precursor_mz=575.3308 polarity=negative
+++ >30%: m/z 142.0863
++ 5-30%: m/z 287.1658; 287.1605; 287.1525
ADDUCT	[2M-H]-
FORMULA	C13H24N2O5
RDBE	3
NAME	1-[(1,3-dimethoxypropan-2-yl)carbamoyl]-5-methylpiperidine-3-carboxylic acid
SMILES	COCC(COC)NC(=O)N1CC(C)CC(C(=O)O)C1
INSTRUMENT	Bruker timsTOF Pro 2
COLLISION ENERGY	40 eV
CCS	236.1
